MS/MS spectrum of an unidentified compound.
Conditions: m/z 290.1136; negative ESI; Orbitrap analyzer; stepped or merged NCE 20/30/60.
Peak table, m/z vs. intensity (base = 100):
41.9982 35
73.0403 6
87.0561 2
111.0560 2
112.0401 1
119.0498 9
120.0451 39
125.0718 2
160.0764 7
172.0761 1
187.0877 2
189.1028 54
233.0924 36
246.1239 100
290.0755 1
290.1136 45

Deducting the [M-H]- adduct from the precursor gives 290.1136 + 1.0073 = 291.1209 Da.
11 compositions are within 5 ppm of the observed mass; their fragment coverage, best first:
C14H17N3O4 -3.5 ppm, 99%
C8H18N7O3P 0.0 ppm, 66%
C9H18ClN7O2 -0.6 ppm, 66%
Fragment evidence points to C14H17N3O4; deviation -3.5 ppm, 8 rings plus double bonds.
Major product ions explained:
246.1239 C13H16N3O2-, loss of carbon dioxide (CO2)
233.0924 C12H13N2O3-, loss of C2H3NO
189.1028 C11H13N2O-, loss of C3H3NO3
120.0451 C7H6NO-, loss of C7H10N2O3
41.9982 CNO-, loss of C13H16N2O3; cyanate
Substructure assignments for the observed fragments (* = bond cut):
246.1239 *C1CC(NC(=O)c2ccccc2)CN1C(=O)CN
233.0924 *N1CC(NC(=O)c2ccccc2)CC1C(=O)O
189.1028 *C1CC(NC(=O)c2ccccc2)CN1*
120.0451 *NC(=O)c1ccccc1
Thus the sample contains Danegaptide (C14H17N3O4), drawn as C(=O)(NC1CC(C(=O)O)N(C(=O)CN)C1)c1ccccc1.
